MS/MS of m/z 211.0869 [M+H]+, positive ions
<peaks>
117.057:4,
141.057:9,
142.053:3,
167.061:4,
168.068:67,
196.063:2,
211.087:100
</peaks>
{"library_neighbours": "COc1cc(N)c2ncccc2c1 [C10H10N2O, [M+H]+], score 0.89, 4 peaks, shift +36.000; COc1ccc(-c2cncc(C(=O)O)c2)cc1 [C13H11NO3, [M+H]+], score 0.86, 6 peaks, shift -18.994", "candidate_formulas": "C5H12ClFN6 (+0.1 ppm), C13H10N2O (+1.5 ppm), C10H11FN2O2 (-4.0 ppm), C5H14N4O3S (+4.6 ppm)", "formula": "C13H10N2O", "fragments": "168.068 C11H8N2+, 167.061 C11H7N2+", "rdbe": "10", "class": "Organooxygen compounds / Ethers", "smiles": "C(#Cc1cncc(OC)c1)c1ccccn1", "name": "methoxy-PEPy", "instrument": "Orbitrap ID-X", "collision_energy": "NCE 15/20/60 merged"}
